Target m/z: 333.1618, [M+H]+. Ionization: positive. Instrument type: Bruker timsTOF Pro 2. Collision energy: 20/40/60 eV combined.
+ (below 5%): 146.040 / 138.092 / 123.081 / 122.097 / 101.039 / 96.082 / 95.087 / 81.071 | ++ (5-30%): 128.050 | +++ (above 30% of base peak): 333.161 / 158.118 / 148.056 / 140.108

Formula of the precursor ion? C18H22FN2O3+. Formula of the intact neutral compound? C18H21FN2O3. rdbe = 9. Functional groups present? carboxylic acid, amide, benzene ring, indole, piperidine, aryl fluoride. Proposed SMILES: OC(=O)CCC1CCCCN1C(=O)Cc1c[nH]c2cc(F)ccc12.
